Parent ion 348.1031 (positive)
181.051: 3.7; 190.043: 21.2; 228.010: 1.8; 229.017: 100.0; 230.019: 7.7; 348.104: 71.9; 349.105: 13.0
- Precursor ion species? [M+Na]+
- Based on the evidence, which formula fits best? C19H19NO2S
- Major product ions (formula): 229.017 C10H8NNaO2S+, 190.043 C9H11NaOS+, 181.051 C10H8NNaO+
- Report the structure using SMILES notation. Cc1cc(C)cc(CS(=O)Cc2coc(-c3ccccc3)n2)c1
- Instrument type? Bruker timsTOF Pro 2
- Energy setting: 20 eV
- CCS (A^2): 179.2
